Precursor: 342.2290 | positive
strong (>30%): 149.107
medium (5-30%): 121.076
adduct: [M+H]+
candidate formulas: C19H27N5O (+0.5 ppm), C19H35NS2 (+1.9 ppm), C16H28FN5O2 (-2.9 ppm); 10 CHNOPSFCl formulas within 5 ppm
formula: C19H27N5O
rdbe: 9
smiles: Cn1nc2c(c1CN1CCC(COc3cnccn3)CC1)CCCC2
name: 2-methyl-3-({4-[(pyrazin-2-yloxy)methyl]piperidin-1-yl}methyl)-4,5,6,7-tetrahydro-2H-indazole
instrument: Orbitrap ID-X
collision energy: NCE 60%
